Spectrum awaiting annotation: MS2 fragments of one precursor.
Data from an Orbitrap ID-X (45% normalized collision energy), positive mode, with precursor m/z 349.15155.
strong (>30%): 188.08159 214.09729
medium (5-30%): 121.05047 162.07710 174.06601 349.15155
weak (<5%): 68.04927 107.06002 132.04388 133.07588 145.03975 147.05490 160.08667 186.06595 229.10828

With [M+H]+ as the ion type, we get M = 349.15155 - 1.0073 = 348.1443.
Even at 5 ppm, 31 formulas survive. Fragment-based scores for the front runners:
C9H17F5N8O -0.8 ppm, 76%
C17H16N8O -1.2 ppm, 100%
C16H20N4O5 +2.6 ppm, 89%
C14H17FN8O2 -4.5 ppm, 100%
Result: C17H16N8O (-1.2 ppm, RDBE 14). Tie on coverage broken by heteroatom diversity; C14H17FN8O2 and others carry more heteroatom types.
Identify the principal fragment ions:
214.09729 C12H12N3O+, loss of C5H5N5
188.08159 C10H10N3O+, loss of C7H7N5
174.06601 C9H8N3O+, loss of C8H9N5
162.07710 C7H8N5+, loss of C10H9N3O
121.05047 C5H5N4+, loss of C12H12N4O
Annotation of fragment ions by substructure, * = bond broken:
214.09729 *CCN(CC*)c1ccc(-c2ccco2)nn1
121.05047 *c1ccc2nncn2n1
Answer: C17H16N8O, c1coc(-c2ccc(N3CCN(c4ccc5nncn5n4)CC3)nn2)c1
